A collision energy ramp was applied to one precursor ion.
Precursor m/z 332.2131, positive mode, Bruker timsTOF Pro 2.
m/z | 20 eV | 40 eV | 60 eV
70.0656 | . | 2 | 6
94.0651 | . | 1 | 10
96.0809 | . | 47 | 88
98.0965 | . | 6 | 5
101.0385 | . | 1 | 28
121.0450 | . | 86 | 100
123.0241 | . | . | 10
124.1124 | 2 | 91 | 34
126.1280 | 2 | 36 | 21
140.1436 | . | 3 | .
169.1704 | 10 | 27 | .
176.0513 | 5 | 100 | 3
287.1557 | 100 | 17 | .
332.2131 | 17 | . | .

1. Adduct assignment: [M+H]+
2. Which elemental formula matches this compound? C19H26FN3O
3. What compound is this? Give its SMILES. CN(C)CCC1CCN(Cc2ncc(-c3cccc(F)c3)o2)CC1
